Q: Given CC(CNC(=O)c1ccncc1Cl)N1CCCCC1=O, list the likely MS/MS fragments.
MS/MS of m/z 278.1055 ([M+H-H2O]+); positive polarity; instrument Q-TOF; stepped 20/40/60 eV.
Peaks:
75.011=2 [C5HN+],76.019=9 [C5H2N+],84.984=37,92.025=2,95.060=4 [C5H7N2+],111.995=44 [C5H3ClN+],127.087=3 [C6H11N2O+],135.045=29,139.990=61 [C6H3ClNO+],141.983=3,278.107=100 [C14H17ClN3O+]
